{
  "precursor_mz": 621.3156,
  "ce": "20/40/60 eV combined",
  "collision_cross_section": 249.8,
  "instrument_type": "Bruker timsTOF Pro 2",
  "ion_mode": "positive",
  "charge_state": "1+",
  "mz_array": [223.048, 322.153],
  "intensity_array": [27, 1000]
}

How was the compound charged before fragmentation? [2M+Na]+
Which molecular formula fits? C17H21N3O2
Note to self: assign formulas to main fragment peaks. 322.153 C17H21N3NaO2+
What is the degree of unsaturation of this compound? 9
Tentative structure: CC(C)C1CCN1C(=O)NCc1cc(-c2ccccc2)on1
